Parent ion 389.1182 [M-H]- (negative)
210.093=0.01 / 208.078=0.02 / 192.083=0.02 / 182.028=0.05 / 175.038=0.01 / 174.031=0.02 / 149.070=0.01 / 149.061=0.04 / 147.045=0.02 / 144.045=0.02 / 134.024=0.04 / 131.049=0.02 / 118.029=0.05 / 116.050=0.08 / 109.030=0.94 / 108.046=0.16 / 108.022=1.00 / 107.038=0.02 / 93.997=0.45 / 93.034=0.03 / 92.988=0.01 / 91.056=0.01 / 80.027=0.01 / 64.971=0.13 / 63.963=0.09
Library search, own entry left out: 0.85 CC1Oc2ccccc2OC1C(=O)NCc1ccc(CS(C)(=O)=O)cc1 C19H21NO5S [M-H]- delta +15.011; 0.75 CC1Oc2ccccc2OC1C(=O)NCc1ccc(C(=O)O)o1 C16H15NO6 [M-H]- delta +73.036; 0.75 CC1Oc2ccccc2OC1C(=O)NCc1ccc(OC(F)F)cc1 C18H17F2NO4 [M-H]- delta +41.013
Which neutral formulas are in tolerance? C19H22N2O5S (+1.4 ppm), C10H21F2N6O6P (+6.8 ppm), C11H23FN4O8S (+8.7 ppm), C13H20F2N8S2 (+8.8 ppm), C13H27O11P (-9.3 ppm); 149 CHNOPSFCl formulas within 10 ppm
Top-ranked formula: C19H22N2O5S
Interpret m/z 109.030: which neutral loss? C13H16N2O3S
Q: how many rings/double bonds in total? 10
Top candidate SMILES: CNS(=O)(=O)Cc1ccccc1CNC(=O)C1Oc2ccccc2OC1C
Identify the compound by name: 3-methyl-N-({2-[(methylsulfamoyl)methyl]phenyl}methyl)-2,3-dihydro-1,4-benzodioxine-2-carboxamide
MS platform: Bruker timsTOF Pro 2
Energy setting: 60 eV
CCS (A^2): 188.7
